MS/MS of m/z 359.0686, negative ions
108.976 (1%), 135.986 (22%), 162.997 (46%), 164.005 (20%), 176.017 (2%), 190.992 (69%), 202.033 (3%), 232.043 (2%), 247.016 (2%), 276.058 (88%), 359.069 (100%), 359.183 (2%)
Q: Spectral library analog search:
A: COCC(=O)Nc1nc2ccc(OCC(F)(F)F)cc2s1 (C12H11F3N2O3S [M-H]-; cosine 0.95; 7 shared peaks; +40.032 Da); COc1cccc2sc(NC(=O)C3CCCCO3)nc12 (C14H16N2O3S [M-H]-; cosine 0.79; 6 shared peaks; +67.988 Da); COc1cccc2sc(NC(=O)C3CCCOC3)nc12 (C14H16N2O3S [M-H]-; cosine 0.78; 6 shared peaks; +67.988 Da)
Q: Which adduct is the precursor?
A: [M-H]-
Q: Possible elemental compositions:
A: C15H15F3N2O3S (+0.9 ppm), C13H12N8O3S (+1.6 ppm), C20H13ClN4O (-5.3 ppm), C16H16F3O4P (+5.7 ppm), C11H20O11S (+9.0 ppm); 140 CHNOPSFCl formulas within 10 ppm
Q: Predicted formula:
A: C15H15F3N2O3S
Q: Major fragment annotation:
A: 276.058 C13H12N2O3S-, 190.992 C8H3N2O2S-, 162.997 C7H3N2OS-
Q: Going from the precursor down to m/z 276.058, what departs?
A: C2H2F3
Q: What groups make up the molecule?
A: amide, benzene ring, thiazole, trifluoromethyl
Q: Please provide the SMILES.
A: c12ccc(OCC(F)(F)F)cc1sc(NC(=O)C1CCOCC1)n2
Q: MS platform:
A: Bruker timsTOF Pro 2
Q: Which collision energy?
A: 20/40/60 eV combined
Q: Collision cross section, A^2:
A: 185.2
